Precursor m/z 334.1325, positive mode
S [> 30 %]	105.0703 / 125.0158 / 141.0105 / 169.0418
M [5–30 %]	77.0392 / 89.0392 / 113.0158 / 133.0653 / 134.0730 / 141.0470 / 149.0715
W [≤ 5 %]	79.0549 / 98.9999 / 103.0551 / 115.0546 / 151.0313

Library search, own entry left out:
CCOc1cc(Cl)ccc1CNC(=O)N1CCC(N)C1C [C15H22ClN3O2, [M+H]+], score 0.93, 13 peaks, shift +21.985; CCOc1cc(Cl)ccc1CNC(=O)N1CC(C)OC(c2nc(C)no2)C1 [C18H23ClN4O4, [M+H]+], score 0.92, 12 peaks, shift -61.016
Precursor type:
[M+H]+
Provide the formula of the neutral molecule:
C17H20ClN3O2
Main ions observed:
169.0418 C9H10ClO+; 149.0715 C8H9N2O+; 141.0105 C7H6ClO+; 125.0158 C7H6Cl+; 105.0703 C8H9+
Give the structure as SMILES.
CCOc1cc(Cl)ccc1CNC(=O)c1cc(C2CC2)n(C)n1
MS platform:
Bruker timsTOF Pro 2
Collision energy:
40 eV
